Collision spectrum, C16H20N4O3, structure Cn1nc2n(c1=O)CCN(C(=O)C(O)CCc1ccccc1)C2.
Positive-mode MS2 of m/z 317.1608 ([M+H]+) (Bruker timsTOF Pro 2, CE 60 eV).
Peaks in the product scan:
strong (>30%): 91.0543 112.0508
medium (5-30%): 69.0444 115.0545 117.0700 126.0663 127.0552
weak (<5%): 65.0389 114.0660 153.0782 155.0939
CCS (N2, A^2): 164.1
